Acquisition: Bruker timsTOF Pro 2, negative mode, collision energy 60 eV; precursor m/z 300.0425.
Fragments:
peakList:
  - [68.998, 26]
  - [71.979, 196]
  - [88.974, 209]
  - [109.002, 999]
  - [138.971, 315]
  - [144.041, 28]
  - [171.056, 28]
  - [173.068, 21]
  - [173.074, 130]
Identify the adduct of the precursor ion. [M-H]-
exact_mass_neutral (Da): 301.0497
What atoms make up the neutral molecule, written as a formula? C12H10F3N3OS
Precursor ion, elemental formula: C12H9F3N3OS-
What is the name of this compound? N-[(2,3-dihydro-1-benzofuran-5-yl)methyl]-5-(trifluoromethyl)-1,3,4-thiadiazol-2-amine
What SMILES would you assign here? FC(F)(F)c1nnc(NCc2ccc3c(c2)CCO3)s1
